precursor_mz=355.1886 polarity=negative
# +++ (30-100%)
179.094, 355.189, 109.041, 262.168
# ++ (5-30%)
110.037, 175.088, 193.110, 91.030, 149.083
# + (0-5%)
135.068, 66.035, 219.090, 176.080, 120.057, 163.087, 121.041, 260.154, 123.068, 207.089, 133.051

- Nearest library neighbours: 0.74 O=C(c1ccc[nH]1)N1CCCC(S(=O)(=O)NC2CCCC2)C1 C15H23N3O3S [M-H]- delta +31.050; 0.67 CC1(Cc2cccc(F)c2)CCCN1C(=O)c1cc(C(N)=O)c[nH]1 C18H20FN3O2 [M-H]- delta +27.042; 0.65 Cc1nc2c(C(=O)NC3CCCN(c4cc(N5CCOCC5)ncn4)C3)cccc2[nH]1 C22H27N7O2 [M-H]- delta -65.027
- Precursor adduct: [M-H]-
- Elemental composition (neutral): C18H24N6O2
- Which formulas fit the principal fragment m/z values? 262.168 C13H20N5O-; 193.110 C9H13N4O-; 179.094 C8H11N4O-; 175.088 C10H11N2O-; 109.041 C5H5N2O-
- Going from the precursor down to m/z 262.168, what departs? C5H3NO
- Moieties: amide, piperidine, morpholine, pyrimidine
- Best-matching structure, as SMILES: O=C(NC1CCCN(c2cc(N3CCOCC3)ncn2)C1)c1ccc[nH]1
- Instrument: Bruker timsTOF Pro 2
- Collision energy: 40 eV
- Collision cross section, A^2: 199.4
